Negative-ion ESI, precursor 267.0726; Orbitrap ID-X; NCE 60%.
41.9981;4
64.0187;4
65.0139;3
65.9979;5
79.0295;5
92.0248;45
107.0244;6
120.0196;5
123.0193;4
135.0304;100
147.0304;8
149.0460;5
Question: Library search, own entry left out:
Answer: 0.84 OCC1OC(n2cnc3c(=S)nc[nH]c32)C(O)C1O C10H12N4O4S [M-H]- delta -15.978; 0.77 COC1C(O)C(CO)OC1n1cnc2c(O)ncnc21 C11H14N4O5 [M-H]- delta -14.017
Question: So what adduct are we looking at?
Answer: [M-H]-
Question: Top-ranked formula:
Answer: C10H12N4O5
Question: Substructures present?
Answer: alcohol; pyrazole; pyrimidine
Question: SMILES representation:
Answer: OCC1OC(n2ncc3c(O)ncnc32)C(O)C1O
